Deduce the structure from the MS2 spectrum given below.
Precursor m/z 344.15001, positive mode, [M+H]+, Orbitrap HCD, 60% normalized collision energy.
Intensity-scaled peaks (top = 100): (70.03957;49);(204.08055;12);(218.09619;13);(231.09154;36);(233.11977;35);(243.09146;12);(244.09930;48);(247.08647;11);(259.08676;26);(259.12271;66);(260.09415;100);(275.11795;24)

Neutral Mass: 343.1433
Precursor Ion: C20H18N5O+
Fragments: 259.12271 C18H15N2+; 244.09930 C17H12N2+; 70.03957 C2H4N3+
Formula: C20H17N5O
Smiles: CCc1ccc(-c2cc(C(=O)Nn3cnnc3)c3ccccc3n2)cc1
